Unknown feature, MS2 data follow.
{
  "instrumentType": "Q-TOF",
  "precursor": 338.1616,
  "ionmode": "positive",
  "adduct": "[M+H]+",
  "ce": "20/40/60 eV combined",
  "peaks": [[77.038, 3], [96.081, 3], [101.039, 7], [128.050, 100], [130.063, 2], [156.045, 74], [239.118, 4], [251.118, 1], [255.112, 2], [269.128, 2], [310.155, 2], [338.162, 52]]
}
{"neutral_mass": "337.1539", "precursor_ion": "C18H20N5O2+", "fragments": "239.118 C15H15N2O+, 156.045 C10H6NO+, 128.050 C9H6N+, 77.038 C6H5+", "diagnostic_ions": "77.038 = phenyl", "formula": "C18H19N5O2", "rdbe": "12", "groups": "amide; alcohol; benzene ring; pyridine; piperidine", "smiles": "c1ccc2c(C(=O)N3CCCC(O)(Cn4ccnn4)C3)cncc2c1", "name": "1-(isoquinoline-4-carbonyl)-3-[(1H-1,2,3-triazol-1-yl)methyl]piperidin-3-ol"}
